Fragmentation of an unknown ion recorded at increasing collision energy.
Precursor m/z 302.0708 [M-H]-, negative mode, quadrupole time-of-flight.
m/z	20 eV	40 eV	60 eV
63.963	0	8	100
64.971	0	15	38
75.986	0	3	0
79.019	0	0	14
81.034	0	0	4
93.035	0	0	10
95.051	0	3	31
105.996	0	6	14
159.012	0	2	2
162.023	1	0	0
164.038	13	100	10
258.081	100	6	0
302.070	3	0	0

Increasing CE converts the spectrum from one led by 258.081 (C11H16NO4S-) to one led by 63.963 (O2S-).
fragments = 258.081 C11H16NO4S-; 164.038 C5H10NO3S-; 105.996 C2H4NO2S-; 95.051 C6H7O-; 79.019 C5H3O-; 64.971 HO2S-; 63.963 O2S-
formula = C12H17NO6S
smiles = Cc1cc(S(=O)(=O)N2CCOCC2CC(=O)O)c(C)o1
